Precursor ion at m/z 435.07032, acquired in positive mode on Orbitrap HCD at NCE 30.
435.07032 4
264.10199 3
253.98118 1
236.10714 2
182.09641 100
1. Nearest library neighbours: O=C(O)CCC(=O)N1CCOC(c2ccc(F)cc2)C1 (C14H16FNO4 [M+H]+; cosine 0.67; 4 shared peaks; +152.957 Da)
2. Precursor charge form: [M+H]+
3. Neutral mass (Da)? 434.0630
4. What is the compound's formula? C23H19BrN2O2
5. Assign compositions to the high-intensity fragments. 264.10199 C17H14NO2+, 182.09641 C13H12N+
6. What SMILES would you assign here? O=C(Nc1ccccc1Br)C1CC(=O)N(c2ccc3c4c(cccc24)CC3)C1
